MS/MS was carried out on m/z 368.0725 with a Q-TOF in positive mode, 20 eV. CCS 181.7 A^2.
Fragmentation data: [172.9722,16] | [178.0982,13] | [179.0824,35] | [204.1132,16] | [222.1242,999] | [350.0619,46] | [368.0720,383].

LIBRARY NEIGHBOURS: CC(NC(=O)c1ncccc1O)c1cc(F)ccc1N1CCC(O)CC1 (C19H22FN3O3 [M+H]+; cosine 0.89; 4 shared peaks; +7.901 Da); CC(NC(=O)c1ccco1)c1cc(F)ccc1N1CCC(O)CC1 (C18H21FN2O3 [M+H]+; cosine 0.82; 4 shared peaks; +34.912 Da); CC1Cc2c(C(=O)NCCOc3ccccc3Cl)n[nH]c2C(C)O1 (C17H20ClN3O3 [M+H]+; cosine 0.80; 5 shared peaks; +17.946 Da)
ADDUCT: [M+H]+
NEUTRAL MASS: 367.0644
FORMULA: C14H18BrN5O2
FRAGMENTS: 350.0619 C14H17BrN5O+; 222.1242 C11H16N3O2+; 179.0824 C9H11N2O2+
SMILES: c12c(C(=O)NCCn3cc(Br)cn3)n[nH]c1C(C)OC(C)C2
